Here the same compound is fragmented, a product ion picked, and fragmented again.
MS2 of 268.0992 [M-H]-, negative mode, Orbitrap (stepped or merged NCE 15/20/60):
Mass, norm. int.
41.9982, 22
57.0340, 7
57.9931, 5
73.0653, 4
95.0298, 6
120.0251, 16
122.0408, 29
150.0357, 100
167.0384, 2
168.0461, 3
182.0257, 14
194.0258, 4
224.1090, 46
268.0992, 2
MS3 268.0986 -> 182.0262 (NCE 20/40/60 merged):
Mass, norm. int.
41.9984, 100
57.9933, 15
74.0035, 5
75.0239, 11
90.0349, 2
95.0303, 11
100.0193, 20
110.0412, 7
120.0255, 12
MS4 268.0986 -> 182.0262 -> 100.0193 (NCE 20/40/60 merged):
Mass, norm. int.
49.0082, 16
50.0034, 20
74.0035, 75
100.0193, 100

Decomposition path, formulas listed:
C13H15FNO4- -(C5H10O)-> C8H5FNO3- -(CH3FO3)-> C7H2N-
1. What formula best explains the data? C13H16FNO4
2. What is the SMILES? CC(C)(C)OC(=O)NC(C(=O)O)c1cccc(F)c1
